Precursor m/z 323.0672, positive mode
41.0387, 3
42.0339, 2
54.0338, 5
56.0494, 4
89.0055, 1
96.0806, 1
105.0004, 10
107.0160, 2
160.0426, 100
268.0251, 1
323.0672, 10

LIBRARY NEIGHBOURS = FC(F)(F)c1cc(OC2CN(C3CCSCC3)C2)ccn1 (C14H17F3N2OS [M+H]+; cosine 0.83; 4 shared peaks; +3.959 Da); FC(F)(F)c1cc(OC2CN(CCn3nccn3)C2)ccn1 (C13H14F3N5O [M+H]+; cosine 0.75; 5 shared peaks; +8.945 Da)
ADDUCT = [M+H]+
CANDIDATE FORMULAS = C12H13F3N2O3S (+0.1 ppm), C14H11FN2O6 (-0.6 ppm), C14H17ClF2O2S (-2.1 ppm), C15H15O6P (-2.2 ppm), C8H20FN2O4PS2 (+4.1 ppm); 44 CHNOPSFCl formulas within 5 ppm
FORMULA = C12H13F3N2O3S
SMILES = O=S(=O)(C1CC1)N1CC(Oc2ccnc(C(F)(F)F)c2)C1
INSTRUMENT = Orbitrap ID-X
COLLISION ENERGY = NCE 20
